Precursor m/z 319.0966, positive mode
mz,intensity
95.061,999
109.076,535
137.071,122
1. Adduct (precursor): [M+H]+
2. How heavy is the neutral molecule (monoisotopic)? 318.0884
3. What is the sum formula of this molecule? C15H15ClN4O2
4. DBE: 10
5. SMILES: COc1c(Cl)cccc1-c1noc(CCc2ccn(C)n2)n1
6. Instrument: Bruker timsTOF Pro 2
7. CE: 40 eV
